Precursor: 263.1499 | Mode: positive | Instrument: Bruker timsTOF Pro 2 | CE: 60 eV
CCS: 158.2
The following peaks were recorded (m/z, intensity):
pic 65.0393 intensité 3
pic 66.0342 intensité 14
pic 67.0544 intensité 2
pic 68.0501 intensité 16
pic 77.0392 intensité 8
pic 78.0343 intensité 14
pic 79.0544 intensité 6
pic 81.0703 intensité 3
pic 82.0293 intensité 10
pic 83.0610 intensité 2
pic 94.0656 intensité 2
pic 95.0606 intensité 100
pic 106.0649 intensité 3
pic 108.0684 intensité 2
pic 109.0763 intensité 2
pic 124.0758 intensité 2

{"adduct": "[M+H]+", "neutral_mass": "262.1430", "fragments": "95.0606 C5H7N2+, 82.0293 C4H4NO+, 79.0544 C6H7+, 78.0343 C5H4N+, 66.0342 C4H4N+", "formula": "C13H18N4O2", "smiles": "Cc1ccn(Cc2nc(C(C)C3CCCO3)no2)n1"}
